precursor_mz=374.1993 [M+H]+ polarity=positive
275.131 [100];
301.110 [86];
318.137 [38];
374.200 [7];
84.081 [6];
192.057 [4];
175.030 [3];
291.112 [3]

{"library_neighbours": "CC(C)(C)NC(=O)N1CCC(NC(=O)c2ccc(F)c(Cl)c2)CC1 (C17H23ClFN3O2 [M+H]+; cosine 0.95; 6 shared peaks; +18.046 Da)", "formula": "C19H24FN5O2", "precursor_ion": "C19H25FN5O2+", "fragments": "318.137 C15H17FN5O2+; 301.110 C15H14FN4O2+; 275.131 C14H16FN4O+; 192.057 C9H7FN3O+; 175.030 C9H4FN2O+; 84.081 C5H10N+", "smiles": "CC(C)(C)NC(=O)N1CCC(NC(=O)c2cc3nccnc3cc2F)CC1", "instrument": "Bruker timsTOF Pro 2", "collision_energy": "20 eV", "ccs": "192.7"}
